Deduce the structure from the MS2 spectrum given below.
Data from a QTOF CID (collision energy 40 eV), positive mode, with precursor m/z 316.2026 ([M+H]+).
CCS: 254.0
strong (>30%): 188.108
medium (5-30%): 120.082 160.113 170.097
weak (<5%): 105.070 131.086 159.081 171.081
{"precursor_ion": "C18H26N3O2+", "formula": "C18H25N3O2", "groups": "lactam; urea; benzene ring", "smiles": "CC1(C)CCN1C(=O)NC(CN1CCCC1=O)c1ccccc1"}
